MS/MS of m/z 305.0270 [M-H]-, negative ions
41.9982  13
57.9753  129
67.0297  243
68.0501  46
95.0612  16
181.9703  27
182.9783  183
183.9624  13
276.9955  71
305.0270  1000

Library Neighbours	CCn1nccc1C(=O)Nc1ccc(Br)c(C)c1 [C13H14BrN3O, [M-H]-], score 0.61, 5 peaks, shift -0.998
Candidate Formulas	C13H11ClN4OS (+0.2 ppm), C9H14Cl2F2N2O3 (-2.2 ppm), C16H4F2N4O (-3.4 ppm), C10H9ClF2N4O3 (+3.8 ppm); 38 CHNOPSFCl formulas within 5 ppm
Formula	C13H11ClN4OS
Precursor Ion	C13H10ClN4OS-
Fragments	276.9955 C11H6ClN4OS-, 182.9783 C7H4ClN2S-, 67.0297 C3H3N2-
Smiles	CCn1nccc1C(=O)Nc1nc2c(Cl)cccc2s1
Instrument	Orbitrap ID-X
Collision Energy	merged NCE 20/45/60
